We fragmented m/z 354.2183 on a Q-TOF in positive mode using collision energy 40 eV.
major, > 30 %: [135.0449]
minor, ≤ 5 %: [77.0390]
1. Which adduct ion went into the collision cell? [M+H]+
2. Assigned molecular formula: C21H27N3O2
3. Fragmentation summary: 135.0449 C8H7O2+
4. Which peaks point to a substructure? 135.0449 = methylenedioxybenzyl or methoxybenzoyl, 77.0390 = phenyl
5. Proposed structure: CCN1CCN(Cc2ccc(NC(=O)c3ccccc3OC)cc2)CC1
